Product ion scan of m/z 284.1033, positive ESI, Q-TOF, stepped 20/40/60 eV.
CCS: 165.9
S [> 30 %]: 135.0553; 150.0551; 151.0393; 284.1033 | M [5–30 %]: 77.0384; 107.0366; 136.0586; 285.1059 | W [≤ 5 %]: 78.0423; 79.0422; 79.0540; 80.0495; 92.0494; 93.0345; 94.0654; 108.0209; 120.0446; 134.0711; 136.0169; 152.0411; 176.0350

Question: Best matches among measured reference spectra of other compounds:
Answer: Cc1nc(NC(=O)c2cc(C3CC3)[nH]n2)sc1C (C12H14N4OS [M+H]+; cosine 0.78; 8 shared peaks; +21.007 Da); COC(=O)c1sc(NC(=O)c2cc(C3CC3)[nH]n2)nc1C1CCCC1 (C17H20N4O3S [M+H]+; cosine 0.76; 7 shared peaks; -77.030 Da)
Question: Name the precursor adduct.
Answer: [M+H-H2O]+
Question: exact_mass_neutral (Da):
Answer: 301.1063
Question: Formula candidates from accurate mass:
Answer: C15H15N3O4 (+1.1 ppm), C9H21Cl2N5O2 (-2.1 ppm), C12H16FN3O5 (-2.7 ppm); 38 CHNOPSFCl formulas within 10 ppm
Question: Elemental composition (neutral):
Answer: C15H15N3O4
Question: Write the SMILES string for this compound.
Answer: COc1cc(NC(=O)c2cc(C3CC3)[nH]n2)ccc1C(=O)O
